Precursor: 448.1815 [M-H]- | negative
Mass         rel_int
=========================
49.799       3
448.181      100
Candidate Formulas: C24H27N5O2S (+0.5 ppm), C20H30ClF2N3O4 (-1.1 ppm), C22H29FN3O4P (+1.8 ppm); 82 CHNOPSFCl formulas within 5 ppm
Formula: C24H27N5O2S
Precursor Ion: C24H26N5O2S-
Instrument: Orbitrap ID-X
Collision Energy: NCE 20%
